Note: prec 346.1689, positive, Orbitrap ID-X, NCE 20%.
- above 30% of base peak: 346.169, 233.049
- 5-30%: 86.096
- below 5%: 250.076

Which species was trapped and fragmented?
[M+H]+
Formulas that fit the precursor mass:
C15H25FN3O3P (-0.4 ppm), C17H23N5OS (-2.1 ppm), C18H29Cl2NO (-2.9 ppm), C12H26F2N3O4P (-3.7 ppm), C11H28ClN5O3S (+4.3 ppm); 23 CHNOPSFCl formulas within 5 ppm
What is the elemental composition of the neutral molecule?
C17H23N5OS
Report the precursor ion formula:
C17H24N5OS+
Index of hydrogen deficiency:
9
Putative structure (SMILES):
CC1CCCCC1NC(=O)CSc1nnc(-c2ccccc2)n1N
